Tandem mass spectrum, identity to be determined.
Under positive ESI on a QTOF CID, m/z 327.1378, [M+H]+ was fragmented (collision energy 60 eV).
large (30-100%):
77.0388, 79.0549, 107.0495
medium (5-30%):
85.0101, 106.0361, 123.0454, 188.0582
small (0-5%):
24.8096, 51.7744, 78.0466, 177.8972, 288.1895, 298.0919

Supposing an [M+H]+ ion, M works out to 327.1378 - 1.0073 = 326.1305 Da.
Accurate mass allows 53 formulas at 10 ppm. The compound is C15H22N2O4S (+1.5 ppm, 6 rings plus double bonds).
Here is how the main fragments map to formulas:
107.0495 C7H7O+, loss of C8H16N2O3S
79.0549 C6H7+, loss of C9H16N2O4S
78.0466 C6H6+, loss of C9H17N2O4S
77.0388 C6H5+, loss of C9H18N2O4S; phenyl
Bond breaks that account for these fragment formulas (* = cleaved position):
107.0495 *Oc1cc(C)ccc1*
Note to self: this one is CCOc1cc(C)ccc1S(=O)(=O)N1CCC(C(N)=O)CC1, C15H22N2O4S.
